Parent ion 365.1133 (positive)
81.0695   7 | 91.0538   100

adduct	[M+H]+
candidate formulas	C12H26ClO8P (+1.8 ppm), C15H19F3N2O3S (-2.3 ppm), C17H23ClF2O2S (-4.2 ppm), C10H18Cl2N10O (+5.0 ppm); 63 CHNOPSFCl formulas within 5 ppm
formula	C15H19F3N2O3S
precursor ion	C15H20F3N2O3S+
fragments	91.0538 C7H7+
rdbe	6
smiles	O=C(CCC(F)(F)F)N1CCN(S(=O)(=O)Cc2ccccc2)CC1
instrument	Orbitrap ID-X
collision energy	NCE 60
